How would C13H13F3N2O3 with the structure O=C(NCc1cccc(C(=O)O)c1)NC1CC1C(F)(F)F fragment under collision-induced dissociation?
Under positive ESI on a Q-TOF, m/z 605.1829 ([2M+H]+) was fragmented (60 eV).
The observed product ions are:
106.047 <100.0%> [C4H6F2N+] 126.053 <74.1%> [C4H7F3N+] 86.041 <35.9%> [C4H5FN+] 135.045 <29.0%> 160.040 <21.8%> 137.041 <4.6%> 303.096 <3.9%> [C13H14F3N2O3+] 134.060 <2.9%> [C8H8NO+] 79.036 <2.5%> [C3H5F2+]
